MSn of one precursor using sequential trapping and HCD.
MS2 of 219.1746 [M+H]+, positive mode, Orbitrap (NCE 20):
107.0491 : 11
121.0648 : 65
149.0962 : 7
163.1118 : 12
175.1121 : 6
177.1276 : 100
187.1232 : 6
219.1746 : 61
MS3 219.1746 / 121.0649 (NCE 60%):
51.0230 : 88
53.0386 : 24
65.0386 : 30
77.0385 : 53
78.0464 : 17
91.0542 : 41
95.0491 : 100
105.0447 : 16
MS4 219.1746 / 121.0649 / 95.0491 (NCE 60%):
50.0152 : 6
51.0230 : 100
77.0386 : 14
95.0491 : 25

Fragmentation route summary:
C15H23O+, minus C7H14 gives C8H9O+, minus C2H2 gives C6H7O+
Formula: C15H22O
Which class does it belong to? Prenol lipids / Sesquiterpenoids
Biosynthetic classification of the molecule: Terpenoids / Sesquiterpenoids / Aristolane sesquiterpenoids
Give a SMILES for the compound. CC1CCCC2=CC(=O)C3C(C3(C)C)C21C
Any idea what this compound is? Aristolone
What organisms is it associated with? Laurencia similis, Cyperus rotundus, Axinyssa isabela and 6 more
